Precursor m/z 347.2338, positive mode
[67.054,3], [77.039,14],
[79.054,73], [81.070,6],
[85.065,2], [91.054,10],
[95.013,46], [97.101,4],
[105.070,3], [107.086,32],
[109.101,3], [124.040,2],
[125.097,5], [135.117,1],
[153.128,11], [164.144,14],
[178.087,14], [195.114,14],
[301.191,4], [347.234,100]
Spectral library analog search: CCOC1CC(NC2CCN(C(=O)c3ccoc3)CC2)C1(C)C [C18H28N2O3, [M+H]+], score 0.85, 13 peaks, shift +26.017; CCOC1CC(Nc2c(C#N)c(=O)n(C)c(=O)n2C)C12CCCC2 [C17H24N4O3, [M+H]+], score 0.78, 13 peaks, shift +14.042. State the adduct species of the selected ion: [M+H]+. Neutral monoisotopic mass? 346.2256. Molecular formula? C20H30N2O3. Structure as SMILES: CCOC1CC(NC2CCN(C(=O)c3ccoc3)CC2)C12CCCC2. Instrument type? Bruker timsTOF Pro 2. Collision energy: stepped 20/40/60 eV. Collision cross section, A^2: 180.7.
